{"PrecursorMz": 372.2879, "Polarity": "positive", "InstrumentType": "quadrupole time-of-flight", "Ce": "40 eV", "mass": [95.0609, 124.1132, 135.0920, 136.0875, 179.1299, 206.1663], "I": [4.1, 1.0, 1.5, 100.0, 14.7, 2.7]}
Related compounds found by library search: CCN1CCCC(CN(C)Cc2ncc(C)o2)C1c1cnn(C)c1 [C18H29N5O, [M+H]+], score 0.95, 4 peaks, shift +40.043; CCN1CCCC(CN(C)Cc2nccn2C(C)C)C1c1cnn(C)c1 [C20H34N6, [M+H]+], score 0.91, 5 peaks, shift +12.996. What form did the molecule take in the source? [M+H]+. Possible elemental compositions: C19H37F4NO (-1.4 ppm), C20H33N7 (+2.4 ppm), C14H35F2N7O2 (-3.8 ppm), C17H37N7S (-6.7 ppm), C21H38FNO3 (-7.9 ppm); 11 CHNOPSFCl formulas within 10 ppm. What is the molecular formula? C20H33N7. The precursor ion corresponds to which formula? C20H34N7+. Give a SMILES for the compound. CN(Cc1nnc(C2CC2)n1C)CC1CCCN(CC)C1c1cnn(C)c1.
